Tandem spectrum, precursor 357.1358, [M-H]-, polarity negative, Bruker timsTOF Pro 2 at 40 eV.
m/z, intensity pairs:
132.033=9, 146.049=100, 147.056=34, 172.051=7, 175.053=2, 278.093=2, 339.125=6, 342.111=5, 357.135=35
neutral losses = H2O (water) to 339.125
formula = C21H18N4O2
rdbe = 15
smiles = Cn1c(=O)[nH]c2cc(C(=O)NC(c3ccccc3)c3ccccn3)ccc21
